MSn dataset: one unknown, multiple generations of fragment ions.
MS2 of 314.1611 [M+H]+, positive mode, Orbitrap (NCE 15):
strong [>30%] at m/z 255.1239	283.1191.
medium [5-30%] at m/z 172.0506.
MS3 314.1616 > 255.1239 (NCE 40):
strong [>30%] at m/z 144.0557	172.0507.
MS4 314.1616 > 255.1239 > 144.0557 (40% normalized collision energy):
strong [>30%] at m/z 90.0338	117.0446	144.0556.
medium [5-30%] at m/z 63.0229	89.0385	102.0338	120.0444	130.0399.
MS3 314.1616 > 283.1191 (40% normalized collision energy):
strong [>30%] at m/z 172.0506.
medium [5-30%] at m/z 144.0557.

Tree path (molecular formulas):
C16H20N5O2+ -(C2H5NO)-> C14H15N4O+ -(C6H9NO)-> C8H6N3+
C16H20N5O2+ -(CH5N)-> C15H15N4O2+
Molecular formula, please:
C16H19N5O2
Structure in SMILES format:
CNC(=O)C1CCCCN1C(=O)c1cccc(-c2ncn[nH]2)c1
